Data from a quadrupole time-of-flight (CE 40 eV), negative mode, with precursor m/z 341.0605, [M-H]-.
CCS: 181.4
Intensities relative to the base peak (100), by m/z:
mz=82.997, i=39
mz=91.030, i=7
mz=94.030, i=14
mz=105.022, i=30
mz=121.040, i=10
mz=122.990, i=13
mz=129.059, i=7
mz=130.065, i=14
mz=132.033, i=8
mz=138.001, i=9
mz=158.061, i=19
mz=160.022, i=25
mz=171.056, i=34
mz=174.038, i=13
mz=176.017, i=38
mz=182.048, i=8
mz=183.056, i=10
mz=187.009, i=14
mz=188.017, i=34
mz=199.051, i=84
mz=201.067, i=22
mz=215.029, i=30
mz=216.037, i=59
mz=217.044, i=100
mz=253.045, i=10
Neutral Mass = 342.0674
Precursor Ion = C17H13N2O4S-
Fragments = 217.044 C11H9N2OS-; 216.037 C11H8N2OS-; 199.051 C11H7N2O2-; 171.056 C10H7N2O-; 82.997 C4H3S-
Formula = C17H14N2O4S
Name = 6-{[(furan-2-yl)methyl][(thiophen-2-yl)methyl]carbamoyl}pyridine-2-carboxylic acid
Smiles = O=C(O)c1cccc(C(=O)N(Cc2ccco2)Cc2cccs2)n1
